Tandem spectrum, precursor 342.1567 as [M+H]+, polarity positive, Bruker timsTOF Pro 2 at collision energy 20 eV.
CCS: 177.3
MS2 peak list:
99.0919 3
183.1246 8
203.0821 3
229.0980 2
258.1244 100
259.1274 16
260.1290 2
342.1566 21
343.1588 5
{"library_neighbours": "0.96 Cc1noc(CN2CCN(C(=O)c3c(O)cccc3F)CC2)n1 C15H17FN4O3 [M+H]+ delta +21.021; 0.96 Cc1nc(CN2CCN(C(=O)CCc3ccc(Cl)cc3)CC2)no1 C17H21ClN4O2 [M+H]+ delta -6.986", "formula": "C17H19N5O3", "rdbe": "11", "smiles": "c1cccc2c(CC(=O)N3CCN(Cc4noc(C)n4)CC3)noc12"}
